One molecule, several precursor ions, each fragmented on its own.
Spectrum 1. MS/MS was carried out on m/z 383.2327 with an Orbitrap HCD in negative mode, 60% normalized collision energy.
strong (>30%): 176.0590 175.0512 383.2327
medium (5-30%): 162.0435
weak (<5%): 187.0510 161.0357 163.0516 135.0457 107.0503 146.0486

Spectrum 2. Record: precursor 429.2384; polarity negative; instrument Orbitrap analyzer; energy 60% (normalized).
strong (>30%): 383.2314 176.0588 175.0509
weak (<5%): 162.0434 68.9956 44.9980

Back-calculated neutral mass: 384.2400 from 383.2327 as [M-H]-, 384.2402 from 429.2384 as [M+HCOO]-.
Give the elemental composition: C23H32N2O3. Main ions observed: from the [M+HCOO]- precursor, 383.2314 C23H31N2O3-; 176.0588 C9H8N2O2-; 175.0509 C9H7N2O2-; 162.0434 C8H6N2O2-. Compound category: Isoindoles and derivatives / Isoindoles. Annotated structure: CC1CCC2C(C)(C)C(O)CCC2(C)C12Cc1c(O)cc3c(c1O2)C(N)=NC3.
